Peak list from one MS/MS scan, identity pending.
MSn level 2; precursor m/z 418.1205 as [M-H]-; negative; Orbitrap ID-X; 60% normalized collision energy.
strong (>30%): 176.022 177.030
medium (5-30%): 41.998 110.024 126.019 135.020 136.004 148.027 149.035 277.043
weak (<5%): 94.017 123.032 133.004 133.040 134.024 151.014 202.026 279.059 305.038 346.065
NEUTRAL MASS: 419.1293
FORMULA: C20H19F2N3O5
RDBE: 12
CLASS: Organoheterocyclic compounds > Pyridines and derivatives > Pyridinecarboxylic acids and derivatives
SMILES: CC1CCOC2Cn3cc(C(=O)NCc4ccc(F)cc4F)c(=O)c(O)c3C(=O)N12
NAME: Dolutegravir
